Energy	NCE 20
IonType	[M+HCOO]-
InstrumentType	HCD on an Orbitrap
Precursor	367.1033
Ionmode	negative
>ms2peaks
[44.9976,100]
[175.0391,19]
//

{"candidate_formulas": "C16H18O7 (-0.5 ppm), C8H20ClFN4O6 (-1.4 ppm), C7H15ClF4N8 (+2.1 ppm), C17H19FO3S (+3.7 ppm), C16H22Cl2F2 (-4.9 ppm); 35 CHNOPSFCl formulas within 5 ppm", "formula": "C16H18O7", "class": "Phenylpropanoids and polyketides > Coumarins and derivatives > Coumarin glycosides", "smiles": "Cc1cc(=O)oc2cc(OC3OC(C)C(O)C(O)C3O)ccc12"}
